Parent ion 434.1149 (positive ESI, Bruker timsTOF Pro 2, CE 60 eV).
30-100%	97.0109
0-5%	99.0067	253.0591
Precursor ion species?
[M+H]+
Fragmentation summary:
97.0109 C5H5S+
Suggest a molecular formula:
C21H18F3N3O2S
Total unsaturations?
13
Structure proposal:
Cc1cc(=O)c(C(=O)N(Cc2cccs2)C2CC2)nn1-c1ccccc1C(F)(F)F
